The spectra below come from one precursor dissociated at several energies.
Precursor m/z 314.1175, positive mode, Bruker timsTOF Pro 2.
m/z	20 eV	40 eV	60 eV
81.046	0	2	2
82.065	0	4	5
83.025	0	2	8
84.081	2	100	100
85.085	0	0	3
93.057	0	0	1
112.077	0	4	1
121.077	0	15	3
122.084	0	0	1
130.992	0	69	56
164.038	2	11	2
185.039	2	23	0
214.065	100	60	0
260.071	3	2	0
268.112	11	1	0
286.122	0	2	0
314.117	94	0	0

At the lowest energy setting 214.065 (C8H12N3O2S+) is the base peak; at the highest, 84.081 (C5H10N+) is.
Q: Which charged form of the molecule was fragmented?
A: [M+H]+
Q: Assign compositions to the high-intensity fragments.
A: 268.112 C12H18N3O2S+, 214.065 C8H12N3O2S+, 185.039 C7H9N2O2S+, 164.038 C5H10NO3S+, 130.992 C3H3N2O2S+, 121.077 C7H9N2+, 84.081 C5H10N+
Q: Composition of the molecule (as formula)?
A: C13H19N3O4S
Q: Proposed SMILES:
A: CC1(C(=O)O)CCCN1S(=O)(=O)c1cnn(C2CCC2)c1
